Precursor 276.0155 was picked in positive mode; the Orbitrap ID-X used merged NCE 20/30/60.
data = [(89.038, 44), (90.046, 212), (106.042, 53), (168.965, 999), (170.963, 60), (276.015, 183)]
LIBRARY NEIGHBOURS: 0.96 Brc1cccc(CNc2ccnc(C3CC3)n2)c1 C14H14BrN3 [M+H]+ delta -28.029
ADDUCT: [M+H]+
NEUTRAL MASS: 275.0076
FORMULA: C11H15BrClN
CLASS: Phenylmethylamines
GROUPS: tertiary amine, benzene ring, aryl bromide
NAME: DSP 4
SMILES: CCN(CCCl)Cc1ccccc1Br
